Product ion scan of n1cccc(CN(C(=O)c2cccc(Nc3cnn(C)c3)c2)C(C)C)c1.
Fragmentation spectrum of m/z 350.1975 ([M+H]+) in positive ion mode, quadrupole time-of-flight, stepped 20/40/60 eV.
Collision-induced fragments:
92.050 6
93.058 6
94.066 24
145.077 9
155.061 15
157.064 8
172.087 26
200.083 28
308.151 8
350.198 100
